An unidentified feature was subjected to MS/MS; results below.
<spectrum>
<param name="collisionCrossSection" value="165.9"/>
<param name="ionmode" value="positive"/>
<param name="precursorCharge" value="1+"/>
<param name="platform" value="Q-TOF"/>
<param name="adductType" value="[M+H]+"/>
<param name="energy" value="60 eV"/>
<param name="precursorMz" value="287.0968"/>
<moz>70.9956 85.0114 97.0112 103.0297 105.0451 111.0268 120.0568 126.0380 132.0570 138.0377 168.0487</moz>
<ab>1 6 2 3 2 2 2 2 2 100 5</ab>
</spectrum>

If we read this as [M+H]+, the neutral should be 287.0968 - 1.0073 = 286.0895 Da.
Accurate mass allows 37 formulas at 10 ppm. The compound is C14H14N4OS (+2.4 ppm, 10 rings plus double bonds).
Consistent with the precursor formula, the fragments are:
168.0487 C8H10NOS+, loss of C6H5N3
138.0377 C7H8NS+, loss of C7H7N3O
Here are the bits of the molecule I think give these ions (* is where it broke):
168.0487 *CCc1nc2c(s1)COCC2
The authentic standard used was 2-[(2-{4H,6H,7H-pyrano[4,3-d][1,3]thiazol-2-yl}ethyl)amino]pyridine-3-carbonitrile, C14H14N4OS, SMILES N#Cc1cccnc1NCCc1nc2c(s1)COCC2.
